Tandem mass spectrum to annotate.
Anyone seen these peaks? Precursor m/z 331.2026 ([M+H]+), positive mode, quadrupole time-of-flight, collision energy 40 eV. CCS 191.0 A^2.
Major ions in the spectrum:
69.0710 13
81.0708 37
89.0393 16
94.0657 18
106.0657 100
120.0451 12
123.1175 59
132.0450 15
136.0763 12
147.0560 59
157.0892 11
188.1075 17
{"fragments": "188.1075 C12H14NO+; 147.0560 C8H7N2O+; 132.0450 C8H6NO+; 123.1175 C9H15+; 106.0657 C7H8N+; 94.0657 C6H8N+; 89.0393 C7H5+; 81.0708 C6H9+", "diagnostic_ions": "69.0710 = prenyl cation", "formula": "C19H26N2O3", "smiles": "COC(=O)NCc1ccc(NC(=O)C2C(C=C(C)C)C2(C)C)cc1"}
